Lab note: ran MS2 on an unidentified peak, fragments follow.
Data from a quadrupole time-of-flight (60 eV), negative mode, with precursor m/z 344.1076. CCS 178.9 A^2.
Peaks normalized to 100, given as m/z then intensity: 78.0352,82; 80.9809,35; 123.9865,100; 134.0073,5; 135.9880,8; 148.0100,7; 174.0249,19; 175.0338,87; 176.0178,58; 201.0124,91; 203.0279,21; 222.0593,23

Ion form [M-H]-; neutral M computed as 344.1076 + 1.0073 = 345.1149.
Mass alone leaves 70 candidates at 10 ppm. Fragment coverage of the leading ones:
C17H19N3O3S +0.5 ppm, 100%
C11H20N7O2PS +3.5 ppm, 100%
C14H17F2N3O5 +3.6 ppm, 92%
C10H16FN9O2S +4.9 ppm, 100%
Result: C17H19N3O3S (+0.5 ppm, RDBE 10). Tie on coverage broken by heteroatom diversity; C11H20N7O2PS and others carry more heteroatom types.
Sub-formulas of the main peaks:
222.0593 C11H12NO2S-, loss of C6H6N2O
203.0279 C10H7N2OS-, loss of C7H11NO2
201.0124 C10H5N2OS-, loss of C7H13NO2
176.0178 C9H6NOS-, loss of C8H12N2O2
175.0338 C9H7N2S-, loss of C8H11NO3
135.9880 C6H2NOS-, loss of C11H16N2O2
123.9865 C5H2NOS-, loss of C12H16N2O2
80.9809 C4HS-, loss of C13H17N3O3
78.0352 C5H4N-, loss of C12H14N2O3S
Here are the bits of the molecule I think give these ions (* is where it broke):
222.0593 *c1ccsc1C(=O)N1CC(C)OC(C)C1
203.0279 *c1sccc1NC(=O)c1ccncc1
201.0124 *c1sccc1NC(=O)c1ccncc1
80.9809 *c1ccsc1*
Compound: CC1CN(C(=O)c2sccc2NC(=O)c2ccncc2)CC(C)O1; Formula: C17H19N3O3S
The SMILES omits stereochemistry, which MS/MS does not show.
